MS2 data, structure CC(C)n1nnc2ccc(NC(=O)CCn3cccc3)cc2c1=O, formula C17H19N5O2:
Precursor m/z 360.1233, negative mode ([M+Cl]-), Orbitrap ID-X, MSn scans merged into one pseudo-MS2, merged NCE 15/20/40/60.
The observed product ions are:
> 66.035 897 [C4H4N-]
> 103.030 105
> 131.025 22 [C7H3N2O-]
> 132.032 23
> 159.019 393
> 161.071 23
> 209.071 65
> 211.087 130
> 229.097 25
> 253.084 35
> 296.139 33
> 324.145 1000 [C17H18N5O2-]
